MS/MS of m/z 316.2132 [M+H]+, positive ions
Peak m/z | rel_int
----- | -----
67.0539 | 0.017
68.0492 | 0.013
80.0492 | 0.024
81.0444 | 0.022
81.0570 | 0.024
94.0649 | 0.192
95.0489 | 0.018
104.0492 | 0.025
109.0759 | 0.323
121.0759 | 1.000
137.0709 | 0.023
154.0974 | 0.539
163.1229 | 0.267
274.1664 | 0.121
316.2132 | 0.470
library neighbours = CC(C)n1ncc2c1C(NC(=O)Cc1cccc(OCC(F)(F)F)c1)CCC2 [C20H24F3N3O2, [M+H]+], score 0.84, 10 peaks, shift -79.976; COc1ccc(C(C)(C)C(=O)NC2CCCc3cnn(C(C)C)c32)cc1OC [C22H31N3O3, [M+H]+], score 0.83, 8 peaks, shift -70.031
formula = C17H25N5O
rdbe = 8
groups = amide, pyrazole
smiles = Cc1n[nH]c(C)c1CC(=O)NC1CCCc2cnn(C(C)C)c21
instrument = Orbitrap ID-X
collision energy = merged NCE 20/30/60
